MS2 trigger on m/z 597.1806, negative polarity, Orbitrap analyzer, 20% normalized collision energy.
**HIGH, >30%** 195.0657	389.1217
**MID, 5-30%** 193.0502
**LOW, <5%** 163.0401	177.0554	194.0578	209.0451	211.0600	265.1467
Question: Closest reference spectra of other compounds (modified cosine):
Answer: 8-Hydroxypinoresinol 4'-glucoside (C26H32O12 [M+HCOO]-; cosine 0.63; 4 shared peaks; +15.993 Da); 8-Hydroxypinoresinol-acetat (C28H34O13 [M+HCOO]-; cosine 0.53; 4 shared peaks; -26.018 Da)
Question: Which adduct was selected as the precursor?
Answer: [M+HCOO]-
Question: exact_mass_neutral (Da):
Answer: 552.1843
Question: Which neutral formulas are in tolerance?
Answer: C15H31ClF6N8O3S (-1.6 ppm), C16H26F6N10O3S (+1.8 ppm), C26H32O13 (-3.4 ppm); 288 CHNOPSFCl formulas within 5 ppm
Question: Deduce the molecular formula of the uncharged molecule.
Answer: C26H32O13
Question: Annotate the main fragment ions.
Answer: 389.1217 C20H21O8-; 211.0600 C10H11O5-; 195.0657 C10H11O4-; 193.0502 C10H9O4-; 163.0401 C9H7O3-
Question: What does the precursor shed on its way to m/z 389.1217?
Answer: C7H12O7
Question: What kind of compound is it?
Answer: Lignan glycosides
Question: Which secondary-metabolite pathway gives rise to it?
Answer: Shikimates and Phenylpropanoids > Lignans > Furofuranoid lignans
Question: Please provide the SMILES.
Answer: COc1cc(C2OCC3(O)C(c4ccc(OC5OC(CO)C(O)C(O)C5O)c(OC)c4)OCC23O)ccc1O
Question: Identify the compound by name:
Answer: Prinsepiol-4-O-Beta-D-Glucopyranoside
